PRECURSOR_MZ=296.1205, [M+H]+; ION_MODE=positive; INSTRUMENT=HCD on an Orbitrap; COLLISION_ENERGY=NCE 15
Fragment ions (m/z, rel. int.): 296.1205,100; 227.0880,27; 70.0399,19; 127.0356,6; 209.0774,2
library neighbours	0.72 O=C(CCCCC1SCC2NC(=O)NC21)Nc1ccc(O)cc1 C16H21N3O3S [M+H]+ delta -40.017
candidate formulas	C14H15F2N3O2 (0.0 ppm), C9H21N5O2S2 (-1.5 ppm), C15H19FNO2P (-1.8 ppm), C11H22ClN3O2S (+3.7 ppm), C11H16F3N3O3 (-3.9 ppm); 17 CHNOPSFCl formulas within 5 ppm
formula	C14H15F2N3O2
groups	alcohol; benzene ring; aryl fluoride
smiles	OCC1COC(Cn2cncn2)(c2ccc(F)cc2F)C1
